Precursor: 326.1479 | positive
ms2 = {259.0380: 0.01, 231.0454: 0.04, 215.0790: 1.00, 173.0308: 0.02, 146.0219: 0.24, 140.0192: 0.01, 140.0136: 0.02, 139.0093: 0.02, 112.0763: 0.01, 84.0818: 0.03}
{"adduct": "[M+H-H2O]+", "formula": "C16H20F3N3O2", "precursor_ion": "C16H19F3N3O+", "fragments": "215.0790 C10H10F3N2+; 146.0219 C6H3F3N+; 84.0818 C5H10N+", "diagnostic_ions": "84.0818 = tetrahydropyridinium (piperidine type)", "smiles": "CCCC(=O)N1CCCCC1C(=O)Nc1cc(C(F)(F)F)ccn1", "instrument": "Bruker timsTOF Pro 2", "collision_energy": "40 eV", "ccs": "170.3"}
